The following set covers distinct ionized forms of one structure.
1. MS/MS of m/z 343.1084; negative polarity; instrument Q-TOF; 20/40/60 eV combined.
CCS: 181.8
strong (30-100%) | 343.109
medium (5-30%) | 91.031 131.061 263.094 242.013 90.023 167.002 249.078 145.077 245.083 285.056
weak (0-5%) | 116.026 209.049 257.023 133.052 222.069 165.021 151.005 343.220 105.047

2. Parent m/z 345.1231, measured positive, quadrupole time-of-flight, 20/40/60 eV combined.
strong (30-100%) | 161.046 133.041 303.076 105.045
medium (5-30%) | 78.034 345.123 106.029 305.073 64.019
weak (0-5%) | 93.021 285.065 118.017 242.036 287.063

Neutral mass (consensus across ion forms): 344.1157 from 343.1084 as [M-H]-, 344.1158 from 345.1231 as [M+H]+
1. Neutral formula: C16H17ClN6O
2. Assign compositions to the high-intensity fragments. from the [M+H]+ precursor, 303.076 C13H12ClN6O+; 285.065 C13H10ClN6+; 161.046 C7H5N4O+; 105.045 C6H5N2+
3. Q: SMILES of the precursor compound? CC(C)Nc1c(Cl)cccc1NC(=O)c1cnc2c(c1)nnn2C
